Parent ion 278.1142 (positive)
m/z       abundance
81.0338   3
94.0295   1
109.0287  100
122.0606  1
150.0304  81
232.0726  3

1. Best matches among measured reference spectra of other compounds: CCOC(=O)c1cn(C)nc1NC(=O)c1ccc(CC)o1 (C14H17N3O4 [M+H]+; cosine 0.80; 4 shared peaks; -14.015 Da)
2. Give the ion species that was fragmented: [M+H]+
3. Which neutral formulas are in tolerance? C13H15N3O4 (+2.4 ppm), C11H20FN3S2 (-4.9 ppm), C13H16ClN5 (-9.0 ppm); 22 CHNOPSFCl formulas within 10 ppm
4. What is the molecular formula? C13H15N3O4
5. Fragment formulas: 150.0304 C6H4N3O2+; 109.0287 C6H5O2+; 81.0338 C5H5O+
6. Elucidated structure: CCOC(=O)c1cn(C)nc1NC(=O)c1occc1C
7. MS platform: Bruker timsTOF Pro 2
8. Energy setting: 40 eV
9. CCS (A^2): 161.8
